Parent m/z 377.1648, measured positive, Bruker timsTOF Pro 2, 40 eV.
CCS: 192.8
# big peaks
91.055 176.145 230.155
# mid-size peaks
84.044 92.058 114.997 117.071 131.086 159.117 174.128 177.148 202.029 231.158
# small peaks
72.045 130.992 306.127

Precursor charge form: [M+H]+. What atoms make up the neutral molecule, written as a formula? C18H24N4O3S. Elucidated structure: NS(=O)(=O)c1cnn(CCC(=O)N2CCCC2CCc2ccccc2)c1. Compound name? 1-{3-oxo-3-[2-(2-phenylethyl)pyrrolidin-1-yl]propyl}-1H-pyrazole-4-sulfonamide.
